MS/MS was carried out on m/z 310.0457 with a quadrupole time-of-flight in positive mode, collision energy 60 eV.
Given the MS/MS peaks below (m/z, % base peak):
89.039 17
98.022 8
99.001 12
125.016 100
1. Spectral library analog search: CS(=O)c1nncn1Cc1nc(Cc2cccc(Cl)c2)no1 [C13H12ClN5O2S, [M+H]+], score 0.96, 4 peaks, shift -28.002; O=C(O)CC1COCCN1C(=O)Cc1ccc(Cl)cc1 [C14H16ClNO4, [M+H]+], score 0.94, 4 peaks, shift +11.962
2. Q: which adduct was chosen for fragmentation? [M+H]+
3. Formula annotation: C12H11ClF3NO3
4. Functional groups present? carboxylic acid; amide; benzene ring; trifluoromethyl; aryl chloride
5. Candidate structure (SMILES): O=C(O)CC(NC(=O)Cc1cccc(Cl)c1)C(F)(F)F
